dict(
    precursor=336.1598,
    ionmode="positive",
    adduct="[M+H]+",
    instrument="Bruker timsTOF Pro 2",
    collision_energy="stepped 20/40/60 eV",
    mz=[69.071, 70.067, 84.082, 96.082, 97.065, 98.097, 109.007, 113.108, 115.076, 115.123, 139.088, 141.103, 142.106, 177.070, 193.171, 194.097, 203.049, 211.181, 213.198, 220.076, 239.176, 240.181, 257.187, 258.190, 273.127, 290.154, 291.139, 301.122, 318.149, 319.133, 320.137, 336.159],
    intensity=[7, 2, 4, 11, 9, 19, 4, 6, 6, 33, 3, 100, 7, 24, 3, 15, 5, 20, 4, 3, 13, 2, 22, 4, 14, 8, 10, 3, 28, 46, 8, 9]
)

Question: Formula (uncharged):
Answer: C13H25N3O5S
Question: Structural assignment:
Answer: CCC(CC)(C(=O)O)C(=O)N1CCCC(CNS(N)(=O)=O)C1
